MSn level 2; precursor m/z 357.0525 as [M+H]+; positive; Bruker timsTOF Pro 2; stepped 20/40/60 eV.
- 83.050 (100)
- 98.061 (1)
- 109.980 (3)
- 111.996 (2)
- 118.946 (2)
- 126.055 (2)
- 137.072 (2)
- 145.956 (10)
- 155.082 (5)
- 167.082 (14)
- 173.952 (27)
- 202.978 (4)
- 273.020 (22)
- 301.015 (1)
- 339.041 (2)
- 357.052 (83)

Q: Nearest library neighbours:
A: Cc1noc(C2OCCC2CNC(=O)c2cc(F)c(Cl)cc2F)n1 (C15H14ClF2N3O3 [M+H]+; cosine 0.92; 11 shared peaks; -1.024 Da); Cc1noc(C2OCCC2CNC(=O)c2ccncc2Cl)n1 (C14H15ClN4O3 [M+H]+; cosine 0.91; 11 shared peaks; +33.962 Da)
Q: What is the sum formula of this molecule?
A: C14H14Cl2N4O3
Q: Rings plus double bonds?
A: 9
Q: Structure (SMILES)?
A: Cc1noc(C2OCCC2CNC(=O)c2c(Cl)cncc2Cl)n1
